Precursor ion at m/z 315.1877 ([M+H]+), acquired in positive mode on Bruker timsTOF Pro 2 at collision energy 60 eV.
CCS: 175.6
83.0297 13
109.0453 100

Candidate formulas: C18H28ClFO (-2.7 ppm), C19H23FN2O (+3.1 ppm), C19H26N2S (-4.0 ppm), C14H29F2O3P (-5.8 ppm); 23 CHNOPSFCl formulas within 10 ppm. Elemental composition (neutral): C19H23FN2O. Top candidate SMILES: CCC(Cc1ccc(F)cc1)NC(=O)C1(C#N)CC12CCCC2.
